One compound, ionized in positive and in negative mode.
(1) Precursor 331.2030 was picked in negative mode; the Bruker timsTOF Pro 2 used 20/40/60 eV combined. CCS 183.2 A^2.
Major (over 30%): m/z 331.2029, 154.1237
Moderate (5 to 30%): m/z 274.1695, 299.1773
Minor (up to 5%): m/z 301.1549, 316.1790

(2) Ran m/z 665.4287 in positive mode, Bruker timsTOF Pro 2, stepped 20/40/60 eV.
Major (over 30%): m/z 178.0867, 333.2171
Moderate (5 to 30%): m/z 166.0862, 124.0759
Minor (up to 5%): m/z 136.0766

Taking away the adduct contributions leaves 332.2103 from 331.2030 as [M-H]-; 332.2107 from 665.4287 as [2M+H]+.
{"formula": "C19H28N2O3", "fragments": "from the [M-H]- precursor, 299.1773 C18H23N2O2-, 274.1695 C16H22N2O2-, 154.1237 C9H16NO-", "smiles": "COc1ccc(CNC(=O)CC2CCCCCC2)cc1NC(C)=O", "name": "2-cycloheptyl-N-[(3-acetamido-4-methoxyphenyl)methyl]acetamide"}
